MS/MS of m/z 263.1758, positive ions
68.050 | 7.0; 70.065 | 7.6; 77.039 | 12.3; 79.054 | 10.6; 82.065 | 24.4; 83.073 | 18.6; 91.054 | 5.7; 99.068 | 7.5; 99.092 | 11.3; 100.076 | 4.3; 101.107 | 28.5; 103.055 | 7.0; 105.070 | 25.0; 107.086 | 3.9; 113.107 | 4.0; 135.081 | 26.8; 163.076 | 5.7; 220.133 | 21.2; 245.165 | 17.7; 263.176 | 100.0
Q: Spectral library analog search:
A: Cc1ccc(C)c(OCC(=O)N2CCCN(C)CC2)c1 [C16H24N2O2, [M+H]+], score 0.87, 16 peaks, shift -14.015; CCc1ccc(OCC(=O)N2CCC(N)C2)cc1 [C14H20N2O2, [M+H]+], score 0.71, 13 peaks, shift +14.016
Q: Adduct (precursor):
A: [M+H]+
Q: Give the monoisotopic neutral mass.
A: 262.1681
Q: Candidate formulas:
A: C15H22N2O2 (+1.5 ppm), C13H27O3P (-4.8 ppm), C8H19FN8O (+7.4 ppm); 7 CHNOPSFCl formulas within 10 ppm
Q: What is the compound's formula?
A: C15H22N2O2
Q: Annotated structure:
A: Cc1ccc(OCC(=O)N2CCCNCC2)c(C)c1
Q: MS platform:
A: Bruker timsTOF Pro 2
Q: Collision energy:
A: stepped 20/40/60 eV
Q: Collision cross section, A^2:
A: 158.4
